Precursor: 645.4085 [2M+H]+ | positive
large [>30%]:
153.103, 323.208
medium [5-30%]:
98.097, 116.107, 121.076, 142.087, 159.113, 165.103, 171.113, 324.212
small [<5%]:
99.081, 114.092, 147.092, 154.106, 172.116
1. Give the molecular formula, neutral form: C16H26N4O3
2. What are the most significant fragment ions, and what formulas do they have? 323.208 C16H27N4O3+; 171.113 C8H15N2O2+; 159.113 C7H15N2O2+; 153.103 C8H13N2O+; 116.107 C6H14NO+
3. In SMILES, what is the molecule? CC1C(O)CCCN1C(=O)NCC1CCCOC1c1cn[nH]c1
4. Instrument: Bruker timsTOF Pro 2
5. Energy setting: stepped 20/40/60 eV
6. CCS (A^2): 258.9
